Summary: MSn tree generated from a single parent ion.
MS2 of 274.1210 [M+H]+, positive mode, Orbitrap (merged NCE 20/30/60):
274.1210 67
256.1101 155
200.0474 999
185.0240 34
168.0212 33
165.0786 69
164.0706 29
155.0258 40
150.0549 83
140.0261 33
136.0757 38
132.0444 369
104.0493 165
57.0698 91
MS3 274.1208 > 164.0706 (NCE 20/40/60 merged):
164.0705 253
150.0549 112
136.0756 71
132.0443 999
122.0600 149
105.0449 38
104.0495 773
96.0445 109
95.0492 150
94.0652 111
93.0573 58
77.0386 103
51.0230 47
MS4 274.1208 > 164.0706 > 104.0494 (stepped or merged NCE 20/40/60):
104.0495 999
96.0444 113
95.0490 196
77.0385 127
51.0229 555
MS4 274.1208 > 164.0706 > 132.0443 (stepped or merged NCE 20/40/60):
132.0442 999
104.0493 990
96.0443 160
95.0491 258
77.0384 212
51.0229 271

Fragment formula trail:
C13H21ClNO3+ -(C4H11ClO)-> C9H10NO2+ -(C2H4O2)-> C7H6N+
C13H21ClNO3+ -(C4H11ClO)-> C9H10NO2+ -(CH4O)-> C8H6NO+
Question: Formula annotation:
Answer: C13H20ClNO3
Question: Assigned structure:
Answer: COc1c(O)ccc(C(O)CNC(C)(C)C)c1Cl
Question: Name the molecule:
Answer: 4-(2-(tert-butylamino)-1-hydroxyethyl)-3-chloro-2-methoxyphenol
